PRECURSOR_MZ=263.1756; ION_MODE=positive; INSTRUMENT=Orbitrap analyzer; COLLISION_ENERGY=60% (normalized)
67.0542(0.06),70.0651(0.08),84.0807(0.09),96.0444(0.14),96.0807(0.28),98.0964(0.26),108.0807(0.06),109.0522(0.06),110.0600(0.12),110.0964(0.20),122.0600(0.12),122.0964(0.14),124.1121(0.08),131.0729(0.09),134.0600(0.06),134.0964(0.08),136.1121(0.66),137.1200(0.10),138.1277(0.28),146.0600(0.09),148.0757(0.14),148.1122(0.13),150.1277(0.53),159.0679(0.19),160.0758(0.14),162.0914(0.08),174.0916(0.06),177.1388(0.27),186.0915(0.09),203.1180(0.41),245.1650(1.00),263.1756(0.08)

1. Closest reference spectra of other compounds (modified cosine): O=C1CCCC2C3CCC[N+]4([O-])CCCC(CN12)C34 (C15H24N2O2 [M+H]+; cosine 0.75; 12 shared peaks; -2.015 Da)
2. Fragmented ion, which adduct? [M+H]+
3. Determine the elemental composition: C15H22N2O2
4. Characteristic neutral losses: H2O (water) to 245.1650
5. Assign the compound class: Lupin alkaloids / Matrine alkaloids
6. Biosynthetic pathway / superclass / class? Alkaloids; Lysine alkaloids; Quinolizidine alkaloids
7. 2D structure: O=C1C=CCC2C3CCC[N+]4([O-])CCCC(CN12)C34
8. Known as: Oxysophocarpine
